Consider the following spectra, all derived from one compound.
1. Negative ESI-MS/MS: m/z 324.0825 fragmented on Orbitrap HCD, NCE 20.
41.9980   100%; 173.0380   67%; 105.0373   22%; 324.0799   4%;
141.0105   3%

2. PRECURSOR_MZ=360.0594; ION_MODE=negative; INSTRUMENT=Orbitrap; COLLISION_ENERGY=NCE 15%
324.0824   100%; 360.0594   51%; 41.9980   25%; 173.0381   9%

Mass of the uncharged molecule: 325.0898 from 324.0825 as [M-H]-, 325.0900 from 360.0594 as [M+Cl]-.
Formula	C14H16FN3O3S
Fragments	from the [M-H]- precursor, 105.0373 C4H9OS-; 41.9980 CNO-
Smiles	CCOCCSc1nnc(CNC(=O)c2ccc(F)cc2)o1
